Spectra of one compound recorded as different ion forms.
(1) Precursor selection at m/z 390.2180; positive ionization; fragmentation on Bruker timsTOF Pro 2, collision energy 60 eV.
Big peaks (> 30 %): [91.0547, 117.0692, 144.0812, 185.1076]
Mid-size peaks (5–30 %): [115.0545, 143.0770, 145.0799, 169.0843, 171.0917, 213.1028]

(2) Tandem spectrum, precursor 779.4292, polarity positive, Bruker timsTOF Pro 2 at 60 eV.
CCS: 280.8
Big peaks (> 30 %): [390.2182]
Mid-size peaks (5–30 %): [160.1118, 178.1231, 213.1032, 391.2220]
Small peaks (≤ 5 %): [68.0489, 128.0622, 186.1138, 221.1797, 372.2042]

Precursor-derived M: 389.2107 from 390.2180 as [M+H]+; 389.2110 from 779.4292 as [2M+H]+.
Formula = C24H27N3O2
Fragments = from the [M+H]+ precursor, 213.1028 C13H13N2O+, 185.1076 C12H13N2+, 144.0812 C10H10N+, 117.0692 C9H9+, 91.0547 C7H7+
Smiles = C1CC(CO)(c2ccccc2)CN1C(=O)Cc1ccc(-n2nc(C)cc2C)cc1
